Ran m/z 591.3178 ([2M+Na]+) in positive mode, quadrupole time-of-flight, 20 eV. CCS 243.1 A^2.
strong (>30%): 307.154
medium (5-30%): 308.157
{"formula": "C16H20N4O", "fragments": "307.154 C16H20N4NaO+", "rdbe": "9"}
